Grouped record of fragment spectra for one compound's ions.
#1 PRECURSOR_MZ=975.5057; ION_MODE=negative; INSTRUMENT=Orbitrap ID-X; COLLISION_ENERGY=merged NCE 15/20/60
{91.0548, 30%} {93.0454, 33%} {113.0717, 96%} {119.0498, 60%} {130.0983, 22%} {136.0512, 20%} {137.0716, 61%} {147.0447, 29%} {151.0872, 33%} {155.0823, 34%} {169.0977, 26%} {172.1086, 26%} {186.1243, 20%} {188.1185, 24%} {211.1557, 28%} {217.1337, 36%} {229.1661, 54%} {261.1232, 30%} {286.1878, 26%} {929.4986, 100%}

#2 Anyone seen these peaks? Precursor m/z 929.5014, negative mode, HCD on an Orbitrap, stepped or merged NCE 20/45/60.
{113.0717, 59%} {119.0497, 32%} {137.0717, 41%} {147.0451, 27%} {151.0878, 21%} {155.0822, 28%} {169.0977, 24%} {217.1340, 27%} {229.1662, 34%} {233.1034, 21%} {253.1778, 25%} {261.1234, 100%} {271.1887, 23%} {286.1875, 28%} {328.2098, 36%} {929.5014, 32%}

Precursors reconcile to 930.5075 from 975.5057 as [M+HCOO]-, 930.5087 from 929.5014 as [M-H]-.
Question: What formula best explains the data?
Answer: C46H66N12O9
Question: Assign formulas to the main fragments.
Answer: from the [M-H]- precursor, 261.1234 C14H17N2O3-; 253.1778 C11H21N6O-; 217.1340 C13H17N2O-; 147.0451 C9H7O2-; 119.0497 C8H7O-
Question: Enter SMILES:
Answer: CCC(C)C(NC(=O)C(Cc1ccc(O)cc1)NC(=O)C(NC(=O)C(N)CCCN=C(N)N)C(C)C)C(=O)NC(Cc1cnc[nH]1)C(=O)N1CCCC1C(=O)NC(Cc1ccccc1)C(=O)O
Question: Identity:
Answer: Angiotensin iii
